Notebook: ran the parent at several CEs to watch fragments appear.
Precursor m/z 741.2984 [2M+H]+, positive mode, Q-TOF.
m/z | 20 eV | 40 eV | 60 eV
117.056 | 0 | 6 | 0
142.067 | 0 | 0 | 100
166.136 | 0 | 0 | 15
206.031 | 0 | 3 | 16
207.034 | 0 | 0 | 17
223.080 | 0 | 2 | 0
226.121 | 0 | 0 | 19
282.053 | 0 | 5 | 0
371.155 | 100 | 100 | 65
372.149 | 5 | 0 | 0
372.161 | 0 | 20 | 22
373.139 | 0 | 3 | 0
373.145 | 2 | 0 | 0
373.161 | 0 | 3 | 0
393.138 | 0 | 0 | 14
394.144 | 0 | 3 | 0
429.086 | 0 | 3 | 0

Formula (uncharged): C19H22N4O2S. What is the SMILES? CN(CC1CCc2nccn2C1)S(=O)(=O)Cc1cccc2cccnc12.
